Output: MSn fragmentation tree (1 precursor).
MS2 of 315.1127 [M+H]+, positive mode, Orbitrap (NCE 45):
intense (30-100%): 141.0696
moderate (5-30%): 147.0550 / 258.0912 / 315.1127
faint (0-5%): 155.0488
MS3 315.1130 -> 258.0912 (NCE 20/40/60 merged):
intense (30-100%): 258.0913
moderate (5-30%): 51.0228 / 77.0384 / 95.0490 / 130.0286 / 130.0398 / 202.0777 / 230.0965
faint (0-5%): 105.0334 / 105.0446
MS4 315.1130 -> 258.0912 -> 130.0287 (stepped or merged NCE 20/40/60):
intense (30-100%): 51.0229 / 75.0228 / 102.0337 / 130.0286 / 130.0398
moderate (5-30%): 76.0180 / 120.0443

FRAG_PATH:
C20H15N2O2+ -(C2H3NO)-> C18H12NO+ -(C10H8)-> C8H4NO+
What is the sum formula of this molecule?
C20H14N2O2
Give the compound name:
3-[2-(2-naphthyl)-2-oxoethyl]-4(3H)-quinazolinone
Output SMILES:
c1cccc2ccc(C(=O)Cn3cnc4ccccc4c3=O)cc12
